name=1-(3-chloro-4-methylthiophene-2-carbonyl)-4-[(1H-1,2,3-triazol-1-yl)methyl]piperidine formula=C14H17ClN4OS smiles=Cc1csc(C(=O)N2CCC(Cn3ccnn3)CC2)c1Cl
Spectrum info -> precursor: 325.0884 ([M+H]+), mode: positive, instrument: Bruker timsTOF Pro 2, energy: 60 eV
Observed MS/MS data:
* [158.967, 100]
* [130.972, 21]
* [87.000, 20]
* [78.940, 11]
* [94.995, 10]
* [96.003, 6]
* [70.995, 3]
* [68.980, 3]
Ion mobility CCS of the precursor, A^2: 171.6
